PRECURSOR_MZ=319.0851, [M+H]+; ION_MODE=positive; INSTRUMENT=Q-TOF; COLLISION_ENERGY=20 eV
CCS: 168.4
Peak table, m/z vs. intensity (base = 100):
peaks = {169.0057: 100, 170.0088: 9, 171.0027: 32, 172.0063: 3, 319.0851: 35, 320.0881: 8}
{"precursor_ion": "C16H16ClN2O3+", "fragments": "169.0057 C8H6ClO2+", "formula": "C16H15ClN2O3", "rdbe": "10", "smiles": "COc1cccc(Cl)c1C(=O)N1CC(C)Oc2ncccc21"}
